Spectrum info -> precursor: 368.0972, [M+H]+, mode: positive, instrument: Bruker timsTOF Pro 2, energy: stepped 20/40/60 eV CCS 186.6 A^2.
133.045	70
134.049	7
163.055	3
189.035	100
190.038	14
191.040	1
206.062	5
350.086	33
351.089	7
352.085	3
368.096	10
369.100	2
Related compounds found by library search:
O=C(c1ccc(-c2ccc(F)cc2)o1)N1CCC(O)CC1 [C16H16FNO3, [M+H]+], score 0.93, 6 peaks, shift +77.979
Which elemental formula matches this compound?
C17H18FNO5S
Q: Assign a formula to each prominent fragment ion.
350.086 C17H17FNO4S+, 189.035 C11H6FO2+, 133.045 C9H6F+
Key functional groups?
amide, sulfone, alcohol, benzene ring, furan, aryl fluoride
Predicted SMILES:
C1CC(O)(CNC(=O)c2ccc(-c3ccccc3F)o2)CCS1(=O)=O
